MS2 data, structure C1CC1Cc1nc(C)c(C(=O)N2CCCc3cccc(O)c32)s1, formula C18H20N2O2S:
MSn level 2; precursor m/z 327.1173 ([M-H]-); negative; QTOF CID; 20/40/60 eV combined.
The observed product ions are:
> 30 %: 152.0540 70.9951
5–30 %: 148.0766 120.0443
≤ 5 %: 281.1435 327.1172
Ion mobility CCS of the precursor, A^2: 265.7
